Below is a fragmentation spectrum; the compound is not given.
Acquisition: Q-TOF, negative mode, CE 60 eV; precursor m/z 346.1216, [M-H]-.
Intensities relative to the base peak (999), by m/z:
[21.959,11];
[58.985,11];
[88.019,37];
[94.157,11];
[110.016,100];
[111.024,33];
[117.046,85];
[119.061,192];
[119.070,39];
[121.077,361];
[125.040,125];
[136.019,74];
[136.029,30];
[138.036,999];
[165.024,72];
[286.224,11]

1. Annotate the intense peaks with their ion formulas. 138.036 C7H5FNO-, 125.040 C7H6FO-, 121.077 C7H9N2-, 119.061 C7H7N2-, 117.046 C7H5N2-
2. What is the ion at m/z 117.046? C7H5N2-
3. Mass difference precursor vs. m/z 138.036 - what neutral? C10H12N2O3
4. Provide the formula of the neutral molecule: C17H18FN3O4
5. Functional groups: carboxylic acid, amide, methoxy, benzene ring, pyrazole, aryl fluoride
6. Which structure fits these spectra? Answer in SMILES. COc1ccc(C(NC(=O)c2n[nH]c3c2CCCC3)C(=O)O)cc1F
